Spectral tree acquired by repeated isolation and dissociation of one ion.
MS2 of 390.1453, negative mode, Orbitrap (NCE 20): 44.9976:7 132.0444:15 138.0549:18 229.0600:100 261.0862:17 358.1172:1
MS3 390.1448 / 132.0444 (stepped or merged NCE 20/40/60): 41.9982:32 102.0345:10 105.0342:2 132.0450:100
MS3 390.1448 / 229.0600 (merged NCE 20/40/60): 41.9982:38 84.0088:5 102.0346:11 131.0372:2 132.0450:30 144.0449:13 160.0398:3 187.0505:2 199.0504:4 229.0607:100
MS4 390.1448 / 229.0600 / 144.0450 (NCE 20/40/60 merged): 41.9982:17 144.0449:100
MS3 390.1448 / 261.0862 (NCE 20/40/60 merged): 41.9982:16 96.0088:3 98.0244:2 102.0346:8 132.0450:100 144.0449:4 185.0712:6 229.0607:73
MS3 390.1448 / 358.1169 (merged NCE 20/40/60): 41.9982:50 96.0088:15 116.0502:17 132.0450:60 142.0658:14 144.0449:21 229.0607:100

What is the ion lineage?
C22H20N3O4-, minus C9H7N gives C13H13N2O4-
C22H20N3O4-, minus CH4O gives C21H16N3O3-
adduct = [M-H]-
formula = C22H21N3O4
class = Organic acids and derivatives / Carboxylic acids and derivatives
smiles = COC(=O)C(Cc1c[nH]c2ccccc12)NC(=O)CN1Cc2ccccc2C1=O
